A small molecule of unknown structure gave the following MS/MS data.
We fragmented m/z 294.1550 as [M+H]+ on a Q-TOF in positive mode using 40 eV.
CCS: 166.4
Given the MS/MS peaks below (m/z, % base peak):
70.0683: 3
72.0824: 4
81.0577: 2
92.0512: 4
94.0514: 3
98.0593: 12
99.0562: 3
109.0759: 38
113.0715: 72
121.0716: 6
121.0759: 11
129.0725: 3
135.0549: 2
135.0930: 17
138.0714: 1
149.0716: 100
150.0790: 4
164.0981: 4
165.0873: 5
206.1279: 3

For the [M+H]+ case the neutral comes to 294.1550 - 1.0073 = 293.1477 Da.
15 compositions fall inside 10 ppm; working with C13H19N5O3 (-3.6 ppm; RDBE 7).
Identify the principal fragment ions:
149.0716 C8H9N2O+, loss of C5H11N3O2
121.0759 C7H9N2+, loss of C6H11N3O3
113.0715 C5H9N2O+, loss of C8H11N3O2
109.0759 C6H9N2+, loss of C7H11N3O3
98.0593 C5H8NO+, loss of C8H12N4O2
Annotated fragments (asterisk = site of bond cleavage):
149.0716 *CC(=O)Nc1cccc(C)n1
109.0759 *Nc1cccc(C)n1
The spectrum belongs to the C13H19N5O3 compound Cc1cccc(NC(=O)CN(C)C(C)C(=O)NC(N)=O)n1.
The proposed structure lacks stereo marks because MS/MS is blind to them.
